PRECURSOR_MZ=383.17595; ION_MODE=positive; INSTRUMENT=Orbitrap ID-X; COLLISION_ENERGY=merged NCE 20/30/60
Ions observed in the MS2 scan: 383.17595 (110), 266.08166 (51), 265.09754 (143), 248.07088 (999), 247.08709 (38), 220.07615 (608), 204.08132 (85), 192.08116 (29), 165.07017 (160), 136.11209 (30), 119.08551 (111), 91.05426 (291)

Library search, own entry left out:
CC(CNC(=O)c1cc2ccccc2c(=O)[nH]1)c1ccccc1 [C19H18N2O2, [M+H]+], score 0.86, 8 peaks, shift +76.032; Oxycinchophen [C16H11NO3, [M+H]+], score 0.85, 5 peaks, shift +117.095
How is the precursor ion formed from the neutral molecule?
[M+H]+
Best-fit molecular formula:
C25H22N2O2
What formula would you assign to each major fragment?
248.07088 C16H10NO2+, 220.07615 C15H10NO+, 91.05426 C7H7+
Lost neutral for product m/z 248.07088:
C9H13N
Indicative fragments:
91.05426 = benzyl/tropylium
Does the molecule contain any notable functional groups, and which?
amide; benzene ring; pyridine
What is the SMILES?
CCC(NC(=O)c1c(O)c(-c2ccccc2)nc2ccccc12)c1ccccc1
